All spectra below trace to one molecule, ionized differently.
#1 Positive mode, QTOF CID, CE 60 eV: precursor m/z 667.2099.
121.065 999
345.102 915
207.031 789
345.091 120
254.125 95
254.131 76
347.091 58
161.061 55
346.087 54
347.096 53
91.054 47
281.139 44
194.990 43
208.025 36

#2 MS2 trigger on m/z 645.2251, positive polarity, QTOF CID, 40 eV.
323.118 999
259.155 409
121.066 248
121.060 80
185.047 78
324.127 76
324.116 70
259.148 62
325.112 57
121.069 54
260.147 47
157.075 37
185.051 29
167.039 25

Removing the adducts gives 322.1103 from 667.2099 as [2M+Na]+, 322.1089 from 645.2251 as [2M+H]+.
Question: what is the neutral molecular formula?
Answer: C14H18N4O3S
Question: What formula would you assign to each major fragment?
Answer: from the [2M+H]+ precursor, 323.118 C14H19N4O3S+; 121.066 C8H9O+
Question: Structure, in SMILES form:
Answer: c1nc2n(n1)CCCC2NS(=O)(=O)Cc1cccc(OC)c1
